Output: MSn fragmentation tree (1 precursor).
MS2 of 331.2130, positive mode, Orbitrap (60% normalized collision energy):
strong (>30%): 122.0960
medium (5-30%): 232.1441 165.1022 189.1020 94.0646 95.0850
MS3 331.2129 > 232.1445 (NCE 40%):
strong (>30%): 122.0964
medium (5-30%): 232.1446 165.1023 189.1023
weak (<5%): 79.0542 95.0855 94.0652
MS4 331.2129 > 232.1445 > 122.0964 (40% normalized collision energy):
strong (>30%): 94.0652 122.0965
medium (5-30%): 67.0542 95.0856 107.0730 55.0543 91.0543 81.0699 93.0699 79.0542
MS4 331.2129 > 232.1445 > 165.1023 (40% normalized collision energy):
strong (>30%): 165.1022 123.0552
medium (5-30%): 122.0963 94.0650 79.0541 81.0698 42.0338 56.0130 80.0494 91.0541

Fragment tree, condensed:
C18H27N4O2+ -(C5H9NO)-> C13H18N3O+ -(C5H6N2O)-> C8H12N+
C18H27N4O2+ -(C5H9NO)-> C13H18N3O+ -(C4H5N)-> C9H13N2O+
adduct: [M+H]+
formula: C18H26N4O2
smiles: O=C(CN1CC2CCCC2(c2nnc(C3CC3)o2)C1)NCC1CC1
